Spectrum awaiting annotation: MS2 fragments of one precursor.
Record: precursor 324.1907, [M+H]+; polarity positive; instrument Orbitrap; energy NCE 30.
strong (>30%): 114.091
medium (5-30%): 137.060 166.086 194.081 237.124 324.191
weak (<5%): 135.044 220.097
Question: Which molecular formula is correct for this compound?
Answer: C16H25N3O4
Question: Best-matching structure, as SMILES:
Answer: c1ccc(OC)c(OCC(N)=O)c1CNCCN1CCOCC1
